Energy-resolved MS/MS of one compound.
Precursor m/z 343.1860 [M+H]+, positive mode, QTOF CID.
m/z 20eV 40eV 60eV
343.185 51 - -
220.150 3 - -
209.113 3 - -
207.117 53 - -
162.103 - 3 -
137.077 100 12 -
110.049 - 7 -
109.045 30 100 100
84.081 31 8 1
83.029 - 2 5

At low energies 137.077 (C9H10F+) dominates the spectrum; 109.045 (C7H6F+) does so at high energies.
Label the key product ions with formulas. 137.077 C9H10F+; 109.045 C7H6F+; 84.081 C5H10N+. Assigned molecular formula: C17H27FN2O2S. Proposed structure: CCC(c1ccc(F)cc1)N1CCC(N(C)S(=O)(=O)CC)CC1.
